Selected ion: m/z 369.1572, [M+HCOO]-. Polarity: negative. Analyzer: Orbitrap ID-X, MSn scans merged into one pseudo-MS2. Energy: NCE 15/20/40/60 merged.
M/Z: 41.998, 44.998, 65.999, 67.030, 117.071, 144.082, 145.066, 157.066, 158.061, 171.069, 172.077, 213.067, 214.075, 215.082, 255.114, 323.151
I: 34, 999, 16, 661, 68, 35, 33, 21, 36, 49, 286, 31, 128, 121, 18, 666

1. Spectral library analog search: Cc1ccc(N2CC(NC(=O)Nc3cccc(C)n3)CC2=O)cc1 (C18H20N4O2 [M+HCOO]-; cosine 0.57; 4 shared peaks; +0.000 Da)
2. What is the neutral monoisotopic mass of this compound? 324.1586
3. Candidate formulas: C9H22FN8O2P (+0.8 ppm), C18H20N4O2 (+1.1 ppm), C13H23F3N4S (-1.7 ppm), C16H25N2O3P (-4.0 ppm); 16 CHNOPSFCl formulas within 5 ppm
4. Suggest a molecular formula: C18H20N4O2
5. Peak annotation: 323.151 C18H19N4O2-, 215.082 C12H11N2O2-, 214.075 C12H10N2O2-, 172.077 C11H10NO-, 67.030 C3H3N2-
6. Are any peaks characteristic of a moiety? 41.998 = cyanate
7. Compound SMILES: Cc1ccc(-c2cc(CC(=O)NCCCn3ccnc3)no2)cc1
